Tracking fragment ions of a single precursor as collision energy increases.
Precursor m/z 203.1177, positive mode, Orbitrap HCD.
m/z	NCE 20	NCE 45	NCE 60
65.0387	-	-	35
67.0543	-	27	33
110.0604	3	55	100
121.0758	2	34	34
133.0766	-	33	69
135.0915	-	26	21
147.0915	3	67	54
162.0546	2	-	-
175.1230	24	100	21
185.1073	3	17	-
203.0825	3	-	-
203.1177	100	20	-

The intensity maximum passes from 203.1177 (C12H15N2O+) at low energy to 110.0604 (C6H8NO+) at high energy.
Adduct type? [M+H-H2O]+
Which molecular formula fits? C12H16N2O2
SMILES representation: Cc1ccc(N2CCCC(C(=O)O)C2)nc1
Title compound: 1-(5-METHYLPYRIDIN-2-YL)PIPERIDINE-3-CARBOXYLIC ACID
